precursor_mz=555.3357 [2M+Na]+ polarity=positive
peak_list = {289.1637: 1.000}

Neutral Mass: 266.1743
Formula: C13H22N4O2
Instrument: Bruker timsTOF Pro 2
Collision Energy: 20/40/60 eV combined
Ccs: 232.5
